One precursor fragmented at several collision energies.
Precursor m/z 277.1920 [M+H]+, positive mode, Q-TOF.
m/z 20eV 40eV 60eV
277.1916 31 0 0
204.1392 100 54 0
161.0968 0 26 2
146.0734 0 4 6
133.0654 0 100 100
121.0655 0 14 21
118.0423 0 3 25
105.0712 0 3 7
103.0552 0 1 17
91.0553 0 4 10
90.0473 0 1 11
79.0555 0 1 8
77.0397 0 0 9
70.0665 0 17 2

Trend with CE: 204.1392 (C13H18NO+) dominant early, 133.0654 (C9H9O+) dominant late.
{"fragments": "204.1392 C13H18NO+, 161.0968 C11H13O+, 133.0654 C9H9O+, 121.0655 C8H9O+, 118.0423 C8H6O+, 103.0552 C8H7+, 91.0553 C7H7+, 90.0473 C7H6+", "formula": "C16H24N2O2", "smiles": "CNC(=O)CCN1CCC(c2ccc(OC)cc2)CC1"}
